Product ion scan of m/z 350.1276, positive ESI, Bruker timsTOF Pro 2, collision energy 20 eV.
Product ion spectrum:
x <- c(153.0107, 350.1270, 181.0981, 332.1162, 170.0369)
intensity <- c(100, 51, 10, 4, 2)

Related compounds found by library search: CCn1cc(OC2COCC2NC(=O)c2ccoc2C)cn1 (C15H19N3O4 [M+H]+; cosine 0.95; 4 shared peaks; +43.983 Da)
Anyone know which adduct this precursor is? [M+H]+
Which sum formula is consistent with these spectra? C17H20ClN3O3
Assign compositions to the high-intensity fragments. 332.1162 C17H19ClN3O2+; 153.0107 C8H6ClO+
Give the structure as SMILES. CCn1cc(OC2COCC2NC(=O)c2cccc(C)c2Cl)cn1
Library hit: 2-chloro-N-[(3S,4S)-4-[(1-ethyl-1H-pyrazol-4-yl)oxy]oxolan-3-yl]-3-methylbenzamide
